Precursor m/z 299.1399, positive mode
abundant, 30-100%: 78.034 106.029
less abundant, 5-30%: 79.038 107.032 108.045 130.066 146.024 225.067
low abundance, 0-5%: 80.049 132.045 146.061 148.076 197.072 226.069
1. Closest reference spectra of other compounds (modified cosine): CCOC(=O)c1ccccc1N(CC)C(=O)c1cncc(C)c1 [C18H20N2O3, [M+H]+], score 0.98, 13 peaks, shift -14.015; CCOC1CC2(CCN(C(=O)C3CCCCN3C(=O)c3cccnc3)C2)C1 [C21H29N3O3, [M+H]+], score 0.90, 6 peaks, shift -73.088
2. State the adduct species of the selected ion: [M+H]+
3. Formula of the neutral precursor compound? C17H18N2O3
4. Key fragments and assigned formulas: 108.045 C6H6NO+; 106.029 C6H4NO+; 78.034 C5H4N+
5. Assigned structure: CCOC(=O)c1ccccc1N(CC)C(=O)c1cccnc1
6. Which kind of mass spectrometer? Bruker timsTOF Pro 2
7. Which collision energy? 40 eV
8. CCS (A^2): 169.7
